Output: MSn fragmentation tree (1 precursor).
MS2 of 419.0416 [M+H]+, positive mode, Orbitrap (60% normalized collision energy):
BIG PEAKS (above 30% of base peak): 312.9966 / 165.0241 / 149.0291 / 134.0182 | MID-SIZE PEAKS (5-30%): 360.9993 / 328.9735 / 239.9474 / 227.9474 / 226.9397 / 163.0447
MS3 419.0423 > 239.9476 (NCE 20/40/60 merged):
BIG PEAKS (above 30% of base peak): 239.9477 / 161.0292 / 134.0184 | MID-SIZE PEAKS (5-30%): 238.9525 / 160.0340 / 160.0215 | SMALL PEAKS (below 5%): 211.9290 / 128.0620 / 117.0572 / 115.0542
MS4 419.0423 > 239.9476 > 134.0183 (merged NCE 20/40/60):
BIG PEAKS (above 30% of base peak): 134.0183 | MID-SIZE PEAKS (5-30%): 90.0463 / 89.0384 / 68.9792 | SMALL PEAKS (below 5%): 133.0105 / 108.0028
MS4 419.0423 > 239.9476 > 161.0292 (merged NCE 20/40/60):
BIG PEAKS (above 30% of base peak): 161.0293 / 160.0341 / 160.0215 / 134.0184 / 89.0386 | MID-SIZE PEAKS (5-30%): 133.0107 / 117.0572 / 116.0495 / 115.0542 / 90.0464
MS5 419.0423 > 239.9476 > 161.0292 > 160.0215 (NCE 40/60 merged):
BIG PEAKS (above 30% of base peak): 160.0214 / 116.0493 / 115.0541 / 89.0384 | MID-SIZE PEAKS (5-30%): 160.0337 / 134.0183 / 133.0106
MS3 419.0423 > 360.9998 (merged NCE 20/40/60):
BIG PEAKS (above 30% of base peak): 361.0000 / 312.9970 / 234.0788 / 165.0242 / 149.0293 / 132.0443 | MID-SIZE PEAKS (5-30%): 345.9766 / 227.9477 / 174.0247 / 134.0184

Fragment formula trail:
C19H20BrN2O2S+ -(C3H6O)-> C16H14BrN2OS+
Deduce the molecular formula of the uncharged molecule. C19H19BrN2O2S. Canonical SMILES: COc1ccccc1N=c1scc(-c2ccc(Br)cc2)n1CCCO.
